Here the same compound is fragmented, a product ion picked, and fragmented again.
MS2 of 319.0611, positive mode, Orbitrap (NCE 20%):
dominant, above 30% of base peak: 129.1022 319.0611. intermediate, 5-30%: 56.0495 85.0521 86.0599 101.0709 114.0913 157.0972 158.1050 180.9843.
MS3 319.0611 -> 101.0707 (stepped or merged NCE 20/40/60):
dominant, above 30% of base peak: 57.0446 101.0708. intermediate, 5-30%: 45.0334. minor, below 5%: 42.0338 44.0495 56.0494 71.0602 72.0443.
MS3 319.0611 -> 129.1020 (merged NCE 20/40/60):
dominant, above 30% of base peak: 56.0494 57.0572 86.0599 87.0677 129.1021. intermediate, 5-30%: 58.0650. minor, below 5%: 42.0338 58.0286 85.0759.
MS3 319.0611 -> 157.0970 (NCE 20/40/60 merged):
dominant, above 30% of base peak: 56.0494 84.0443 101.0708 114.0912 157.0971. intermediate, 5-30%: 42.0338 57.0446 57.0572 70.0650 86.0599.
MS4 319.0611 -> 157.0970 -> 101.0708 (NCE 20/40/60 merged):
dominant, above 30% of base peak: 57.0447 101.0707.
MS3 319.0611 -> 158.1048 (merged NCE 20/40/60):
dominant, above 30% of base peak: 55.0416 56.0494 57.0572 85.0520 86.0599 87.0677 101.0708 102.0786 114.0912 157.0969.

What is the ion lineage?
C13H17Cl2N2O3+ -(C9H8Cl2O2)-> C4H9N2O+
C13H17Cl2N2O3+ -(C7H4Cl2O2)-> C6H13N2O+
C13H17Cl2N2O3+ -(C6H4Cl2O)-> C7H13N2O2+ -(C3H4O)-> C4H9N2O+
C13H17Cl2N2O3+ -(C6H3Cl2O)-> C7H14N2O2+
What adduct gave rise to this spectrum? [M+H]+. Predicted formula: C13H16Cl2N2O3. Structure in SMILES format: CC(Oc1ccc(Cl)cc1Cl)C(=O)NN1CCOCC1.
